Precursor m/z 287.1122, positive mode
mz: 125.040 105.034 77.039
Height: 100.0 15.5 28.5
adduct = [M+H]+
formula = C12H13F3N4O
name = N-{[4-(difluoromethoxy)-3-fluorophenyl]methyl}-1,3-dimethyl-1H-1,2,4-triazol-5-amine
smiles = Cc1nc(NCc2ccc(OC(F)F)c(F)c2)n(C)n1
instrument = Bruker timsTOF Pro 2
collision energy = 60 eV
ccs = 159.2
